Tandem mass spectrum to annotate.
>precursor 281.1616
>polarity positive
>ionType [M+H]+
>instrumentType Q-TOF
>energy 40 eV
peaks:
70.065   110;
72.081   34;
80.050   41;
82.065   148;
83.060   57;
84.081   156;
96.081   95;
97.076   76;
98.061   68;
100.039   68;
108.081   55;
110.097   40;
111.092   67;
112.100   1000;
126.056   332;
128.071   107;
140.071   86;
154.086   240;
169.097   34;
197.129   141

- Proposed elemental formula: C13H20N4O3
- In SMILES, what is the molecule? C1CN(Cc2noc(C)n2)CCCN1C1CCOC1=O
